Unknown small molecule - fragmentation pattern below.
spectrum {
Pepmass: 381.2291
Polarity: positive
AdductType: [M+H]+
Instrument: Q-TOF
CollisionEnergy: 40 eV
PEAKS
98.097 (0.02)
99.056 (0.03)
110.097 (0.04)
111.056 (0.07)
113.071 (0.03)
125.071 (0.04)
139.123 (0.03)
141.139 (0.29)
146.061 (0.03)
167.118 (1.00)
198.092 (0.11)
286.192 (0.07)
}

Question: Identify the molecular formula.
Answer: C22H28N4O2
Question: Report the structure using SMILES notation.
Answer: CN1C2CCC1CN(C(=O)NCc1ccc(Cn3ccccc3=O)cc1)CC2
